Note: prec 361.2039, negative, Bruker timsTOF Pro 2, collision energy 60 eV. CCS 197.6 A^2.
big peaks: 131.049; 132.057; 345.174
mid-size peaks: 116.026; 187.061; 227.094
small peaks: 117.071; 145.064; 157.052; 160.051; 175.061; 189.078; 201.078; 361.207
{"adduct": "[M-H]-", "formula": "C22H26N4O", "smiles": "Cc1nc2c(C(=O)N3CCC(Cc4ccc(C(C)C)cc4)C3)ccnc2[nH]1", "name": "1-{2-methyl-3H-imidazo[4,5-b]pyridine-7-carbonyl}-3-{[4-(propan-2-yl)phenyl]methyl}pyrrolidine"}
